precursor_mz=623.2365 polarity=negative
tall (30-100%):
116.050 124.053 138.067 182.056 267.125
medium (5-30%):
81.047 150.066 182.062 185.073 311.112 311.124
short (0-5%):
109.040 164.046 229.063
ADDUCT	[2M-H]-
NEUTRAL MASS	312.1222
FORMULA	C16H16N4O3
FRAGMENTS	267.125 C15H15N4O-; 185.073 C11H9N2O-; 182.056 C7H8N3O3-; 150.066 C7H8N3O-; 138.067 C6H8N3O-; 124.053 C5H6N3O-; 116.050 C8H6N-; 81.047 C4H5N2-
SMILES	Cc1cc(C(=O)NC(Cc2c[nH]c3ccccc23)C(=O)O)n[nH]1
INSTRUMENT	Bruker timsTOF Pro 2
COLLISION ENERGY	60 eV
CCS	238.0
